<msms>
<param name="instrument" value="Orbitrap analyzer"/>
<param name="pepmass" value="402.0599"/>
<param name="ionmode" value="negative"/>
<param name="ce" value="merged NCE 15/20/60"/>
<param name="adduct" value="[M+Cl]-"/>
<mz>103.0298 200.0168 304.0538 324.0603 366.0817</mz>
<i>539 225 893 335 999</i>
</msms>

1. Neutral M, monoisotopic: 367.0903
2. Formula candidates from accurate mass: C18H14FN5OS (+0.5 ppm), C9H23ClN3O8P (-1.7 ppm), C16H19FN3O2PS (-4.0 ppm), C20H15ClFN3O (+4.7 ppm); 55 CHNOPSFCl formulas within 5 ppm
3. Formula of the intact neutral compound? C18H14FN5OS
4. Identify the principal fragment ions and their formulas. 366.0817 C18H13FN5OS-; 324.0603 C17H11FN3OS-; 304.0538 C17H10N3OS-; 200.0168 C11H6NOS-; 103.0298 C6H3N2-
5. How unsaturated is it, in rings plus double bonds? 14
6. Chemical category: Benzene and substituted derivatives / Anilides
7. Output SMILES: CC1(c2cc(NC(=O)c3ccc(C#N)cn3)ccc2F)C=CSC(N)=N1
8. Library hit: Atabecestat
